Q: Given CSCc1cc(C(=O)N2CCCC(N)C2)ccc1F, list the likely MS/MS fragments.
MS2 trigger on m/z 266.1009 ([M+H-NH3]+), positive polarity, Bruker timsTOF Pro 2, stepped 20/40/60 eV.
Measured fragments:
83.0286	24
89.0393	25
107.0295	293	C7H4F+
108.0373	580	C7H5F+
109.0459	26	C7H6F+
136.0326	378	C8H5FO+
137.0383	239
137.0434	37
183.0278	999	C9H8FOS+
185.0239	24
218.0962	78
220.1146	26	C13H15FNO+
266.1036	168	C14H17FNOS+
